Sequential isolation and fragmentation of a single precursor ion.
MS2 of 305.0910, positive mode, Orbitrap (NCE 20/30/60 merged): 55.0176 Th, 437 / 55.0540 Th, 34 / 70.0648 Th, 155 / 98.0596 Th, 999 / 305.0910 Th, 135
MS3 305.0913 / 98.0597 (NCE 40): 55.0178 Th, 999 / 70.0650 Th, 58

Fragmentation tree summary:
C13H13F4N2O2+, minus C8H5F4NO gives C5H8NO+
Which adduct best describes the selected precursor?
[M+H]+
Identify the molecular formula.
C13H12F4N2O2
Proposed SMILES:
O=C1CCCC(C(=O)Nc2ccc(F)c(C(F)(F)F)c2)N1
